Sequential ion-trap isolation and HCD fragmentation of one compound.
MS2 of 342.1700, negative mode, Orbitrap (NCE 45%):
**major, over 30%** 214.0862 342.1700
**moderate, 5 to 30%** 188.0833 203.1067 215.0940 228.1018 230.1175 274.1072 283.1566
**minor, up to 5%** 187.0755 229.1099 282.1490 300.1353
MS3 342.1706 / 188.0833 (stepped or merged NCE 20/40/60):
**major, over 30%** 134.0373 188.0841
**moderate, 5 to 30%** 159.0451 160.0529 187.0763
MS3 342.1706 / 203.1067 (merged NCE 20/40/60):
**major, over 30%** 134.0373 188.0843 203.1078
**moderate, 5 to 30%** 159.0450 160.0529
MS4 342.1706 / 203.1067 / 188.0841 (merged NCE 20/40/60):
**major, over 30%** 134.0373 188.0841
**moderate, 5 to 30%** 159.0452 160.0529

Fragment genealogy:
C20H24NO4-, minus C8H12NO2 gives C12H12O2-
C20H24NO4-, minus C7H9NO2 gives C13H15O2-, minus CH3 gives C12H12O2-
ADDUCT	[M-H]-
FORMULA	C20H25NO4
CLASS	Phenol ethers / Anisoles
SMILES	COc1ccc(C2(C#N)CCC(C(=O)O)CC2)cc1OC1CCCC1
NAME	Cilomilast
